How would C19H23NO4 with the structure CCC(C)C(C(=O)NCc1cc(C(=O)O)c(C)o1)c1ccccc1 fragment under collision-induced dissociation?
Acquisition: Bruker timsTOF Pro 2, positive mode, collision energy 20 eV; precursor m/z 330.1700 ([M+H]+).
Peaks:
139.040 1.00 C7H7O3+; 147.117 0.57 C11H15+; 105.070 0.16; 192.139 0.15 C12H18NO+; 91.055 0.08 C7H7+; 121.029 0.03 C7H5O2+; 176.144 0.03 C12H18N+
CCS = 183.2
